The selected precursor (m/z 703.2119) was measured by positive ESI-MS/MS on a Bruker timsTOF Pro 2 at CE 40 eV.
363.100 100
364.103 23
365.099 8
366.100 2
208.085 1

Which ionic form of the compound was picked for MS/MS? [2M+Na]+
Chemical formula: C16H16N6OS
Predicted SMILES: CCc1nnc(NC(=O)c2nc(C3CC3)n(-c3ccccc3)n2)s1
